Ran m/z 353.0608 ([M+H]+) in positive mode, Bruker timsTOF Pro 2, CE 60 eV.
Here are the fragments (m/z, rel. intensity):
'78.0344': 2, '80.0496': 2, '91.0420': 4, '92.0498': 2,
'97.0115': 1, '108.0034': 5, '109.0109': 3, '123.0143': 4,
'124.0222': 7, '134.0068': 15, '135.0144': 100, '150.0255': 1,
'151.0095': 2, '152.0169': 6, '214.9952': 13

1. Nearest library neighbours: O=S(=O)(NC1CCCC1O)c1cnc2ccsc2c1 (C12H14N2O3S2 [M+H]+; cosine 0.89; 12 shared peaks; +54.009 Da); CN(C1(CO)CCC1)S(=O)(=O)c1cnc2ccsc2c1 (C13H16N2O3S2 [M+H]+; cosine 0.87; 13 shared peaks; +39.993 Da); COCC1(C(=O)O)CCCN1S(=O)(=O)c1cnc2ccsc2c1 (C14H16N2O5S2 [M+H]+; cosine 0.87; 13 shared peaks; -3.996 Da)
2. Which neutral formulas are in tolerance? C15H11ClF2N4O2 (-1.0 ppm), C13H15F3N2O2S2 (+2.3 ppm), C9H15F3N2O7S (-4.8 ppm), C11H22Cl2O6S (+6.0 ppm); 145 CHNOPSFCl formulas within 10 ppm
3. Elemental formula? C13H15F3N2O2S2
4. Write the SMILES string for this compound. CCC(CNS(=O)(=O)c1cnc2ccsc2c1)CC(F)(F)F
